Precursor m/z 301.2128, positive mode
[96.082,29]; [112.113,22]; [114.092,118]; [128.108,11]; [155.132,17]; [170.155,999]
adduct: [M+H]+
neutral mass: 300.2049
formula: C15H28N2O4
fragments: 170.155 C10H20NO+, 114.092 C6H12NO+
smiles: CC1CN(C(C(=O)N(C)CCC(=O)O)C(C)C)CC(C)O1
instrument: Bruker timsTOF Pro 2
collision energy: 40 eV
ccs: 169.6
